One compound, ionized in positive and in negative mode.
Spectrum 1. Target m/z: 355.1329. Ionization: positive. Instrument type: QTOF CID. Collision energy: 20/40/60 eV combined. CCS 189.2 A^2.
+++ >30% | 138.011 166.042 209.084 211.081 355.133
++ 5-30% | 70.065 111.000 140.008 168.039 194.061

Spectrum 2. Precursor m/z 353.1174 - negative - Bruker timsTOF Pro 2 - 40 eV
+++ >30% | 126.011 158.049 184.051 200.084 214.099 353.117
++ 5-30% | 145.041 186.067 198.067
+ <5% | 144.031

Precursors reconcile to 354.1256 from 355.1329 as [M+H]+, 354.1247 from 353.1174 as [M-H]-.
MolecularFormula: C19H19ClN4O
Write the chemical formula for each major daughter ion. from the [M+H]+ precursor, 209.084 C11H14ClN2+, 166.042 C9H9ClN+, 138.011 C7H5ClN+, 111.000 C6H4Cl+, 70.065 C4H8N+
Can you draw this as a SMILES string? O=c1[nH]c(CN2CCN(c3cccc(Cl)c3)CC2)nc2ccccc12
